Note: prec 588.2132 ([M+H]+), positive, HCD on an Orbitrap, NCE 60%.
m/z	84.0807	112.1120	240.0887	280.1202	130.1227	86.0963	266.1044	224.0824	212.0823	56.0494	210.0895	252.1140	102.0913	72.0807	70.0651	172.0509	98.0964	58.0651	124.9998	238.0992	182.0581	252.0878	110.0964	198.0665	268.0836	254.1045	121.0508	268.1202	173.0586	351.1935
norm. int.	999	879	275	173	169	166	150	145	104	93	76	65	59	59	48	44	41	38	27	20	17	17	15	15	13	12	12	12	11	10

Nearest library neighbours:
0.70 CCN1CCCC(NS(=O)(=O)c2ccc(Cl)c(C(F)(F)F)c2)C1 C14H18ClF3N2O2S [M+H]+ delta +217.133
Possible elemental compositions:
C26H31FN7O6P (+0.3 ppm), C26H37NO12S (+3.9 ppm), C28H34N3O9P (+4.5 ppm), C18H33ClF6N9O2P (-4.8 ppm); 297 CHNOPSFCl formulas within 5 ppm
Formula:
C26H31FN7O6P
Fragment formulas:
130.1227 C7H16NO+; 112.1120 C7H14N+; 102.0913 C5H12NO+; 86.0963 C5H12N+; 84.0807 C5H10N+; 72.0807 C4H10N+; 70.0651 C4H8N+; 56.0494 C3H6N+
SMILES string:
CCN(CCCOc1ccc2c(Nc3cc(CC(=O)Nc4cccc(F)c4)[nH]n3)ncnc2c1)CCOP(=O)(O)O
Identify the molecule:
Barasertib
